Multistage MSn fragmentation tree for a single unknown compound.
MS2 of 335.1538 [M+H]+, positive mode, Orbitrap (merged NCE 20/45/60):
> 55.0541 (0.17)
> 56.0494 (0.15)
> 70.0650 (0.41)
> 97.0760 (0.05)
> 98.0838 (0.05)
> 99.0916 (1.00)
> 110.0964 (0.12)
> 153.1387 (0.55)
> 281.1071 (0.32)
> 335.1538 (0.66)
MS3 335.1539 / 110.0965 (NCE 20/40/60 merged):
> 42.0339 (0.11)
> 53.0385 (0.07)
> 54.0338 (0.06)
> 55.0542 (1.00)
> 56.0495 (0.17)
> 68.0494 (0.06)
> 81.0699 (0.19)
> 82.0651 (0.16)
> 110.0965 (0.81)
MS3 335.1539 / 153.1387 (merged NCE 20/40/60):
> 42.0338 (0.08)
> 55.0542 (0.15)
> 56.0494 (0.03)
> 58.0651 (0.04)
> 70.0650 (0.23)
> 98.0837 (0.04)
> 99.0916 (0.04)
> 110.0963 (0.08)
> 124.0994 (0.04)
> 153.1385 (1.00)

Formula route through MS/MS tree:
C16H23N4O2S+, minus C9H11N3O2S gives C7H12N+
C16H23N4O2S+, minus C7H6N2O2S gives C9H17N2+
Formula: C16H22N4O2S
Smiles: C1CN(CC2=NS(=O)(=O)c3ccccc3N2)CCN1CC1CC1
